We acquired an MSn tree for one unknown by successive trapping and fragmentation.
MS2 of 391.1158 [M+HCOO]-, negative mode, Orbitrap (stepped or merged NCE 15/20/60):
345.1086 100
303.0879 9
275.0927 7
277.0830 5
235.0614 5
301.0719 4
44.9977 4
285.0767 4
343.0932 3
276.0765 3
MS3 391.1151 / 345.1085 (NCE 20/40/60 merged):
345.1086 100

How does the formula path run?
C19H15N6O4-, minus CH2O2 gives C18H13N6O2-
MolecularFormula:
C18H14N6O2
Annotation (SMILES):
Nc1nc(N)c2nc(-c3cccc(O)c3)c(-c3cccc(O)c3)nc2n1
